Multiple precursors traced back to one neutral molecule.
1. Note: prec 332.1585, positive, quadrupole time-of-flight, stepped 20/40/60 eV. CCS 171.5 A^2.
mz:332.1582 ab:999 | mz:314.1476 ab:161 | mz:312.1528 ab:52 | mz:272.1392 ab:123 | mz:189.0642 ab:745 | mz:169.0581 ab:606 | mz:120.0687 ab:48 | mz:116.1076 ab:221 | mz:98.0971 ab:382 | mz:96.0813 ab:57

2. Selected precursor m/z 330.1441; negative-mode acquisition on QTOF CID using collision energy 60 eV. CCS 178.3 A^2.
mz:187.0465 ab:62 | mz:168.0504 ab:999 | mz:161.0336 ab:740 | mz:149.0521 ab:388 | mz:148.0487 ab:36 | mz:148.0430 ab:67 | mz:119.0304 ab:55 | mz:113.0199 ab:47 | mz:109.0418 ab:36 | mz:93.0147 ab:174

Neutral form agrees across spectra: 331.1512 from 332.1585 as [M+H]+; 331.1514 from 330.1441 as [M-H]-.
{"formula": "C15H20F3N3O2", "fragments": "from the [M+H]+ precursor, 314.1476 C15H19F3N3O+, 272.1392 C15H18N3O2+, 189.0642 C8H8F3N2+, 116.1076 C6H14NO+, 98.0971 C6H12N+", "smiles": "C1c2c(C(F)(F)F)n[nH]c2CCC1C(=O)N1CCCC(O)CC1"}
